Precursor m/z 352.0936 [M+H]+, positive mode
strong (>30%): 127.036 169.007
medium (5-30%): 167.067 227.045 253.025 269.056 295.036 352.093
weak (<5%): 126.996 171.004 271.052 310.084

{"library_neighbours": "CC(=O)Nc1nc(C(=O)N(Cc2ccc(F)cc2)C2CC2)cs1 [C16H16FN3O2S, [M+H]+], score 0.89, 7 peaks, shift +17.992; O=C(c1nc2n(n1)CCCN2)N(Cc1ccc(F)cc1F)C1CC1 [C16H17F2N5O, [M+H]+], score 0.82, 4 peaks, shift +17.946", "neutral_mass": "351.0853", "formula": "C16H15F2N3O2S", "fragments": "295.036 C13H9F2N2O2S+; 253.025 C11H7F2N2OS+; 227.045 C10H9F2N2S+; 169.007 C6H5N2O2S+; 167.067 C10H9F2+; 127.036 C7H5F2+", "rdbe": "10", "name": "N-cyclopropyl-N-[(2,4-difluorophenyl)methyl]-2-acetamido-1,3-thiazole-4-carboxamide", "smiles": "CC(=O)Nc1nc(C(=O)N(Cc2ccc(F)cc2F)C2CC2)cs1", "instrument": "Bruker timsTOF Pro 2", "collision_energy": "20 eV", "ccs": "177.1"}
